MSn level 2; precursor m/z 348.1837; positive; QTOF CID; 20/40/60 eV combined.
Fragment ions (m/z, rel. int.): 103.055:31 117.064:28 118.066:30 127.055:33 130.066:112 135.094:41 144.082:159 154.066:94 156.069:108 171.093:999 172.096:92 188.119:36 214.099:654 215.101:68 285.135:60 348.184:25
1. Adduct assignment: [M+H]+
2. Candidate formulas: C12H25F4N5S (-0.7 ppm), C17H22FN5O2 (+1.9 ppm), C16H30ClN3OS (-9.8 ppm); 40 CHNOPSFCl formulas within 10 ppm
3. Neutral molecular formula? C17H22FN5O2
4. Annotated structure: C(CF)NC(=O)C(C)NC(=O)NCc1ccccc1-n1ccc(C)n1
